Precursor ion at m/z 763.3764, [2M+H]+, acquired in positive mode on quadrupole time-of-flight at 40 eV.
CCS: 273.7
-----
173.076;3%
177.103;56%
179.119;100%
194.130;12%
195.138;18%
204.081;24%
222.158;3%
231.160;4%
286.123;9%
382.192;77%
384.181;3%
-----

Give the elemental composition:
C17H27N5O3S
Can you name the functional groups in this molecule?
sulfonamide, imidazole, pyrazole
Identified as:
N-[(2R,3S)-2-(1-ethyl-1H-pyrazol-4-yl)oxan-3-yl]-1-(2-methylpropyl)-1H-imidazole-4-sulfonamide
Any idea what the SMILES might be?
CCn1cc(C2OCCCC2NS(=O)(=O)c2cn(CC(C)C)cn2)cn1
